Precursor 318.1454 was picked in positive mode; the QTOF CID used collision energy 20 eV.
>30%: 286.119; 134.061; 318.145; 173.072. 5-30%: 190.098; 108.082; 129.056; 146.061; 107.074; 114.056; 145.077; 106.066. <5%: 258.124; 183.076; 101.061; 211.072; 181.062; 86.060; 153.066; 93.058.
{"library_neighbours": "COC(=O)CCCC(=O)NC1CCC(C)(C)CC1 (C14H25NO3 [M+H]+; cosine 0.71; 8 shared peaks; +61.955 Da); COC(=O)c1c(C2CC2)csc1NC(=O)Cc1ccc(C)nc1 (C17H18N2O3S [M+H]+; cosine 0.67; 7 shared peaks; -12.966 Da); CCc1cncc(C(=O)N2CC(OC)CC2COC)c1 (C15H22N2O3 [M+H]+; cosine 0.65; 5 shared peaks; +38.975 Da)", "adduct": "[M+H]+", "candidate_formulas": "C10H25Cl2N5O2 (-1.3 ppm), C16H19N3O4 (+1.8 ppm), C9H24FN5O2S2 (+8.1 ppm); 41 CHNOPSFCl formulas within 10 ppm", "formula": "C16H19N3O4", "precursor_ion": "C16H20N3O4+", "groups": "ester; amide; methoxy; benzene ring", "smiles": "c1cccc(N(C)C(=O)Cc2noc(C(C)CC(=O)OC)n2)c1"}
